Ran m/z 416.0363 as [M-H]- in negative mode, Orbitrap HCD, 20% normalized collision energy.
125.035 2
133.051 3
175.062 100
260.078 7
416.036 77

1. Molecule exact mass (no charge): 417.0437
2. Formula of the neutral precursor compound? C17H16BrN5O3
3. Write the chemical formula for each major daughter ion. 260.078 C11H10N5O3-; 175.062 C8H7N4O-
4. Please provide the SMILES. Cc1c(C(=O)NCC(O)c2cccc(Br)c2)cnn1-c1ccc(=O)[nH]n1
